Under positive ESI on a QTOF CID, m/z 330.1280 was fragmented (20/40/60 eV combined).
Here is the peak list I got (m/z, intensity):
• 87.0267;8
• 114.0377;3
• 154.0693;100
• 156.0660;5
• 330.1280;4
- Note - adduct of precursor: [M+H]+
- Which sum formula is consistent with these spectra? C17H19N3O2S
- Which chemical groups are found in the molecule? amide; benzene ring; thiazole
- SMILES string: Cc1nc(C(C)(C)NC(=O)Cc2noc3ccccc23)sc1C
